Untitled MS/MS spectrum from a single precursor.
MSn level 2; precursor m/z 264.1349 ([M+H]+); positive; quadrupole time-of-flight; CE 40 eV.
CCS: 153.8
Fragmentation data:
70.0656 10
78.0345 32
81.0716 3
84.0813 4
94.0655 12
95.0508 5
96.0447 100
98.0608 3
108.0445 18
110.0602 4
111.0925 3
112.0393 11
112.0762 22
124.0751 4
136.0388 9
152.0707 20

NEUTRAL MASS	263.1270
FRAGMENTS	112.0762 C6H10NO+; 96.0447 C5H6NO+; 78.0345 C5H4N+
FORMULA	C13H17N3O3
RDBE	7
GROUPS	amide; lactam; pyridine
SMILES	CC1NC(=O)CCC1NC(=O)COc1cccnc1
